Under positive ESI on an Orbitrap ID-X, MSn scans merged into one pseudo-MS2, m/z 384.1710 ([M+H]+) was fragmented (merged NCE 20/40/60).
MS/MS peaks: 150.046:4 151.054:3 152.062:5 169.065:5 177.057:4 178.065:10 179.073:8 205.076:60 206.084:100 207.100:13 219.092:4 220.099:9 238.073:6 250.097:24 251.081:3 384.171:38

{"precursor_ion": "C24H22N3O2+", "formula": "C24H21N3O2", "rdbe": "16", "groups": "amide; alcohol; benzene ring; pyridine", "smiles": "O=C(NC(CO)Cc1ccccc1)c1cc(-c2ccncc2)nc2ccccc12"}
